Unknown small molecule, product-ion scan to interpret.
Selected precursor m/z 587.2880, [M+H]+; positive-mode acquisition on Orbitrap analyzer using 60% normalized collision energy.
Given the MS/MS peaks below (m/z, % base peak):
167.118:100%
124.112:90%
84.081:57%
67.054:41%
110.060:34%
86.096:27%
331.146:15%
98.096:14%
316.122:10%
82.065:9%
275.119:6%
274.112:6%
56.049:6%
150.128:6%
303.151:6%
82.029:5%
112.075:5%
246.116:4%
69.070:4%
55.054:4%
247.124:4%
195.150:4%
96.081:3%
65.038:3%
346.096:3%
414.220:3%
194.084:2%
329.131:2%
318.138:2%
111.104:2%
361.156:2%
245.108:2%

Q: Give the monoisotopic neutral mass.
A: 586.2791
Q: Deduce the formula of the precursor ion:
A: C33H39N4O6+
Q: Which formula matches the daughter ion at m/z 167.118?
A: C9H15N2O+
Q: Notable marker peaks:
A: 84.081 = tetrahydropyridinium (piperidine type)
Q: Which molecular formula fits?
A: C33H38N4O6
Q: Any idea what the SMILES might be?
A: c12ccc(OC(=O)N3CCC(N4CCCCC4)CC3)cc1c(CC)c1c(n2)-c2cc3c(c(=O)n2C1)COC(=O)C3(O)CC
Q: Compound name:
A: irinotecan
Q: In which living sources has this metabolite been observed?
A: Taiwanofungus camphoratus, Glycyrrhiza glabra
